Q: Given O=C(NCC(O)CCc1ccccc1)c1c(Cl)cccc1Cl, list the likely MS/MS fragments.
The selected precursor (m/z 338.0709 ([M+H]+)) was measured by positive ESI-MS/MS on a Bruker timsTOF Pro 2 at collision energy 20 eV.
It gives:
91.0550: 7, 131.0861: 66, 172.9561: 100, 189.9828: 37, 201.9829: 6, 320.0611: 79, 338.0721: 4
CCS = 168.9
